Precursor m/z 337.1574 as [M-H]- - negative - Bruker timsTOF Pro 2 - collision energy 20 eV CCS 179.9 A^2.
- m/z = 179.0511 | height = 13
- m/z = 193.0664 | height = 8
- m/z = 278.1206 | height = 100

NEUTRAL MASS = 338.1642
FORMULA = C17H23FN2O4
SMILES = C1N(C(=O)CCc2ccc(OC)c(F)c2)CCCC1(O)CC(N)=O
